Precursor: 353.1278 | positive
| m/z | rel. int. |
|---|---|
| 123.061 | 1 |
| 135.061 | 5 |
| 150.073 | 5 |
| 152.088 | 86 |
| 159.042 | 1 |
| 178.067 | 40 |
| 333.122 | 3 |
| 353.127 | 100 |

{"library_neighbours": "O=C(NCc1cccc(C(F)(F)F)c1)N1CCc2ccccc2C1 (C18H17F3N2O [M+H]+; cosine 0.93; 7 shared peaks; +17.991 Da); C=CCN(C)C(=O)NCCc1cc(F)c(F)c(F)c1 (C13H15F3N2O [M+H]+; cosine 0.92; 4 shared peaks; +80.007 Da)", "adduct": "[M+H]+", "candidate_formulas": "C18H17ClN6 (+0.6 ppm), C18H16F4N2O (+1.8 ppm), C10H23F3N4O2S2 (-2.6 ppm); 87 CHNOPSFCl formulas within 10 ppm", "formula": "C18H16F4N2O", "fragments": "333.122 C18H16F3N2O+; 178.067 C10H9FNO+", "smiles": "C1c2cccc(F)c2CCN1C(=O)NCc1cccc(C(F)(F)F)c1", "instrument": "Bruker timsTOF Pro 2", "collision_energy": "20 eV", "ccs": "180.2"}
